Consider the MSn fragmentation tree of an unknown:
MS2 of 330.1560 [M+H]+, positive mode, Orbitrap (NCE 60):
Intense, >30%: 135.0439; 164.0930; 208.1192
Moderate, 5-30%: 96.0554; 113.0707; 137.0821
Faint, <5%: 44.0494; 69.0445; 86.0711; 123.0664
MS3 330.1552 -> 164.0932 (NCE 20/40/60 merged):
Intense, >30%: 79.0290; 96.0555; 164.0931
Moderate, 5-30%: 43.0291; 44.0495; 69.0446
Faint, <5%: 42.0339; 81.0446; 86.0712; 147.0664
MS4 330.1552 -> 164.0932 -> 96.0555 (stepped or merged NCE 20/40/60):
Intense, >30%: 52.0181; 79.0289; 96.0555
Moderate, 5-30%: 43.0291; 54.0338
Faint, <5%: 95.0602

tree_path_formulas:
C16H20N5O3+ -(C9H10O3)-> C7H10N5+
{"formula": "C16H19N5O3", "smiles": "Nc1nc(N2CCOCC2)nc(N)c1Cc1ccc2c(c1)OCO2"}
